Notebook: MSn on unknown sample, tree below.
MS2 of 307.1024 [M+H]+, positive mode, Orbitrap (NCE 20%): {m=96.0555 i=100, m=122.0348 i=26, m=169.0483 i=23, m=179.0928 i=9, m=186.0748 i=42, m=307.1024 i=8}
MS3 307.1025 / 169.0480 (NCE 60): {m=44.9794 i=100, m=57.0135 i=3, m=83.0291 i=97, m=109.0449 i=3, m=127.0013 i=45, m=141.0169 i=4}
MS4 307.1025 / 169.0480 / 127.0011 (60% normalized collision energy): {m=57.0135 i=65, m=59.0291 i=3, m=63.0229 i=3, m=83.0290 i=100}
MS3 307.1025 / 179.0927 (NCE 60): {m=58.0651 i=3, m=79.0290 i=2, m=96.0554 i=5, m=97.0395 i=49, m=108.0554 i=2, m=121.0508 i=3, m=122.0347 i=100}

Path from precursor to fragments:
C14H16FN4OS+, minus C5H6N4O gives C9H10FS+, minus C3H6 gives C6H4FS+
C14H16FN4OS+, minus C6H5FS gives C8H11N4O+
Question: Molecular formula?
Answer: C14H15FN4OS
Question: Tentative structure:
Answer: c1cc(SCCCNC(=O)Nc2ncccn2)ccc1F
